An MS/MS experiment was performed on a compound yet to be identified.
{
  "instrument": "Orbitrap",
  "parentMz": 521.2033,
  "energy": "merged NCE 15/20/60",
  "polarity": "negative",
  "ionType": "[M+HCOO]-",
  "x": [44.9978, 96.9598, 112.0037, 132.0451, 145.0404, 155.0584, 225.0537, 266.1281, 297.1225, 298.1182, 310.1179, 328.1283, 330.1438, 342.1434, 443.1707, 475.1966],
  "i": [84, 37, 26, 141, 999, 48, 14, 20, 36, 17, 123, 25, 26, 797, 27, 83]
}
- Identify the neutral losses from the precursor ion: CH2O2 (formic acid from the adduct) to 475.1966
- Molecular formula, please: C26H28N4O5
- Can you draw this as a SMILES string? COC(=O)C(CC1(O)c2ccccc2N2C(=O)C(CC(C)C)NC21)n1cnc2ccccc2c1=O
